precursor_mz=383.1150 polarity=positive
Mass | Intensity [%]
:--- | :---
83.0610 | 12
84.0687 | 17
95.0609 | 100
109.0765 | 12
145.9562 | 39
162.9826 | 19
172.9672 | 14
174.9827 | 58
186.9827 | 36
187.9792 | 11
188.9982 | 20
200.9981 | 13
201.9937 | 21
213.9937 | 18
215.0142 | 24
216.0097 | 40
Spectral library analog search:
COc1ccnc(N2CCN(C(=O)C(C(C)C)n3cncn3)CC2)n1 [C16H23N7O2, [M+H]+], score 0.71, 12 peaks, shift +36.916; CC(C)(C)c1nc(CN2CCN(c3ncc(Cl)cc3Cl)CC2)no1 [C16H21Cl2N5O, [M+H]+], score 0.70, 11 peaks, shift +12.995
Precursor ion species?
[M+H]+
Which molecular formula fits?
C16H20Cl2N6O
Identify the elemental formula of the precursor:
C16H21Cl2N6O+
Assigned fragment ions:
216.0097 C8H8Cl2N3+; 186.9827 C7H5Cl2N2+; 174.9827 C6H5Cl2N2+; 145.9562 C5H2Cl2N+; 95.0609 C5H7N2+
Best-matching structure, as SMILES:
CNC(C(=O)N1CCN(c2ncc(Cl)cc2Cl)CC1)c1cnn(C)c1
Instrument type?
Bruker timsTOF Pro 2
Which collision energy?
60 eV
CCS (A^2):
194.6
